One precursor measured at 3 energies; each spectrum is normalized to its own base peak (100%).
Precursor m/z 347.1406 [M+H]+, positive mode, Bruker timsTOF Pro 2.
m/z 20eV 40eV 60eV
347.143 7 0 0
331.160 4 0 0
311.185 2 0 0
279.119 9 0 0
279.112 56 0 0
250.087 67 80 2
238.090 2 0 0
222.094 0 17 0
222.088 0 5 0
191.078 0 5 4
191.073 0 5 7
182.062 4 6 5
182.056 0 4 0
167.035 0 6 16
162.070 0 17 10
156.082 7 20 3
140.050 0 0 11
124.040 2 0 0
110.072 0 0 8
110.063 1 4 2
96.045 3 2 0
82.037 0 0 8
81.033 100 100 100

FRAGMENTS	279.112 C17H15N2O2+; 250.087 C13H13FNO3+; 222.094 C12H13FNO2+; 162.070 C10H9FN+; 156.082 C8H11FNO+; 140.050 C7H7FNO+; 81.033 C5H5O+
FORMULA	C18H19FN2O4
SMILES	COc1cc(F)ccc1N(C)C(=O)C1CC(=O)N(Cc2ccco2)C1
